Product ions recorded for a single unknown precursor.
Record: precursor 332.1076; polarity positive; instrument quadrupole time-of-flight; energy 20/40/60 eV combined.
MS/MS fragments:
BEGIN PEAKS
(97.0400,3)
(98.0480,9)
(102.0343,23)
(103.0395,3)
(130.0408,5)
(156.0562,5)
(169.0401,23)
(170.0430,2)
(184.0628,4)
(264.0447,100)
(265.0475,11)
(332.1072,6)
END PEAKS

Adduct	[M+H]+
Precursor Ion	C16H18N3O3S+
Formula	C16H17N3O3S
Smiles	Cc1cc(N(CC2CCC2)S(=O)(=O)c2cccc(C#N)c2)no1
